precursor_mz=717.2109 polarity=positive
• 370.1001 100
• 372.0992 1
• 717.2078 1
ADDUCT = [2M+Na]+
FORMULA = C17H18FN3O2S
INSTRUMENT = Bruker timsTOF Pro 2
COLLISION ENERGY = 20 eV
CCS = 264.1
